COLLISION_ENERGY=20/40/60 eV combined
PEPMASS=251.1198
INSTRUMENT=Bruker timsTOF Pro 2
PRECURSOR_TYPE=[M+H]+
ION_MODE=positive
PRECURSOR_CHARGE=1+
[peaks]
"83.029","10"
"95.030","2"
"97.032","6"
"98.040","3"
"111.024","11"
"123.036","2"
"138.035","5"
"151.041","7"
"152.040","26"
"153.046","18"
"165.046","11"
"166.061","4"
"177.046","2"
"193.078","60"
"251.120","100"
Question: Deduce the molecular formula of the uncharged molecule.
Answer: C13H15FN2O2
Question: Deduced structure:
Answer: c1cc(F)cc2nc(N3CC(C)OCC3C)oc12
Question: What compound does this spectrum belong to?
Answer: 2-(2,5-dimethylmorpholin-4-yl)-5-fluoro-1,3-benzoxazole
